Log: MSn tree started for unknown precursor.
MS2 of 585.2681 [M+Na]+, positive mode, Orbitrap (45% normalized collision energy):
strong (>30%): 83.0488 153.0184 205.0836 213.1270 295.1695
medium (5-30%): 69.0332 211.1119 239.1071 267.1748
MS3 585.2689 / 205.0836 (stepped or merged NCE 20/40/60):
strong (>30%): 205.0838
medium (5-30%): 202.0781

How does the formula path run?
C30H42NaO10+, minus C20H28O7 gives C10H14NaO3+
1. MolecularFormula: C30H42O10
2. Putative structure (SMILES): CCCC(=O)OC1C(C)CC2(OC(C)=O)C(=O)C3(C)C4CC(C)(C)C(OC(C)=O)C4C(=O)C3(C)C(OC(C)=O)C12
